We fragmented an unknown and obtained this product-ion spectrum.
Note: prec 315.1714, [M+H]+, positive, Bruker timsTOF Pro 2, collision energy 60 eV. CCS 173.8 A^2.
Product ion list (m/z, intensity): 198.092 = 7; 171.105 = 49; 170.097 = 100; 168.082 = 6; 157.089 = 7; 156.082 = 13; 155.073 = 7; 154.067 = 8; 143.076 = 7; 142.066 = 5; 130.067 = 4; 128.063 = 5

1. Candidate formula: C18H22N2O3
2. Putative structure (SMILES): Cc1nc2ccccc2c(C)c1CC(=O)N1CC(O)CC(O)C1
